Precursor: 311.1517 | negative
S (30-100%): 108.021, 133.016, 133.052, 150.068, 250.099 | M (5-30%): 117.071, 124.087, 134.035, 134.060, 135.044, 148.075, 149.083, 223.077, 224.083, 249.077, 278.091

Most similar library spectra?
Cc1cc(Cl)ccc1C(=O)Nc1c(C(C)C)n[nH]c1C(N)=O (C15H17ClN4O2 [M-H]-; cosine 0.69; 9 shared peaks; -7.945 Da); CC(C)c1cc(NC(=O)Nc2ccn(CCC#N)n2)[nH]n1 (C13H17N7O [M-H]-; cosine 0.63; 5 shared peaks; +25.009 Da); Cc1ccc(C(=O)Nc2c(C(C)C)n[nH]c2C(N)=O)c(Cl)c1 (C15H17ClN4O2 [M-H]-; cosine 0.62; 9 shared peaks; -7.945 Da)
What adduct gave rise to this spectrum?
[M-H]-
Candidate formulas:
C17H20N4O2 (+1.1 ppm), C14H21FN4O3 (-2.5 ppm), C9H24N6O4S (+3.2 ppm), C12H21ClN8 (+3.9 ppm), C10H17FN10O (+6.1 ppm); 31 CHNOPSFCl formulas within 10 ppm
Proposed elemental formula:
C17H20N4O2
Fragment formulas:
150.068 C7H8N3O-, 133.052 C6H5N4-, 108.021 C4H2N3O-
What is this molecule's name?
4-(2,3-dihydro-1H-indene-4-amido)-3-(propan-2-yl)-1H-pyrazole-5-carboxamide
Assigned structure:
CC(C)c1n[nH]c(C(N)=O)c1NC(=O)c1cccc2c1CCC2
Which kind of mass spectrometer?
Bruker timsTOF Pro 2
Collision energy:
60 eV
CCS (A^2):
179.2
